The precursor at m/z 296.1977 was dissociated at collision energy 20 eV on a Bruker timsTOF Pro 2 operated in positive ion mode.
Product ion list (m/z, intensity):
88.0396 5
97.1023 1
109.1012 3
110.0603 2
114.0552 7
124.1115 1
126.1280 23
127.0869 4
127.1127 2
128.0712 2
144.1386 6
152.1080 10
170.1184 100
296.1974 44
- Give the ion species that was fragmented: [M+H]+
- Elemental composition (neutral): C15H25N3O3
- Can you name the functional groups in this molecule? alcohol; urea; piperidine
- Structure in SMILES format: CCc1onc(C)c1NC(=O)N1CCCC(CC)(CO)C1
